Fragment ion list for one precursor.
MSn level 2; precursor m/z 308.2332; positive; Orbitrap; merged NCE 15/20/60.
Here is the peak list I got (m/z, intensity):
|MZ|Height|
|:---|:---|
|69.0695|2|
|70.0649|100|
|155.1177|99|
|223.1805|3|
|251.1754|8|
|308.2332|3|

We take [M+H]+, so the intact neutral weighs 308.2332 - 1.0073 = 307.2259 Da.
For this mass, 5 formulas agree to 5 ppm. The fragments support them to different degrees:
C17H29N3O2 -0.2 ppm, 100%
C10H29N9S -2.4 ppm, 48%
C12H30ClN7 +2.6 ppm, 48%
C10H26FN9O +4.8 ppm, 96%
Since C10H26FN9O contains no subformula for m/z 251.1754, and C17H29N3O2 yields C14H23N2O2+, the latter is preferred.
Most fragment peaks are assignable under C17H29N3O2, so it is kept (-0.2 ppm, RDBE 5).
Interpreting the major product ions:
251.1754 C14H23N2O2+, loss of C3H7N
155.1177 C8H15N2O+, loss of C9H15NO
70.0649 C4H8N+, loss of C13H22N2O2; pyrrolinium (proline/pyrrolidine immonium)
Matched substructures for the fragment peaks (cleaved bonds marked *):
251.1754 *C(=O)C1CCCN1C(=O)NC(C)C1CCCCC1
155.1177 *N1CCCC1C(=O)NC1CC1
70.0649 *C1CCCN1*
Correct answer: CC(NC(=O)N1CCCC1C(=O)NC1CC1)C1CCCCC1 with formula C17H29N3O2
